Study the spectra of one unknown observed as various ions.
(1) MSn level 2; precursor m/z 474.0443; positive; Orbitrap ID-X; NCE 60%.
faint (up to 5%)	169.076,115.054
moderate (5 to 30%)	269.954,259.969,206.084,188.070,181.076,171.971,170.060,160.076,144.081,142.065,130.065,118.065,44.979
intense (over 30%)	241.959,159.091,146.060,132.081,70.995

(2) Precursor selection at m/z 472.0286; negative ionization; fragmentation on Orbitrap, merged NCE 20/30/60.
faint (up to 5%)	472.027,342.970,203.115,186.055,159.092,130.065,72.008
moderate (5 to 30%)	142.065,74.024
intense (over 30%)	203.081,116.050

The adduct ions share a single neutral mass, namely 473.0370 from 474.0443 as [M+H]+; 473.0359 from 472.0286 as [M-H]-.
- what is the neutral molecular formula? C22H17Cl2N3O3S
- Can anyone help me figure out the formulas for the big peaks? from the [M-H]- precursor, 203.081 C11H11N2O2-, 159.092 C10H11N2-, 116.050 C8H6N-, 74.024 C2H4NO2-, 72.008 C2H2NO2-
- What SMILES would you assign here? O=C(Cc1csc(-c2c(Cl)cccc2Cl)n1)NC(Cc1c[nH]c2ccccc12)C(=O)O
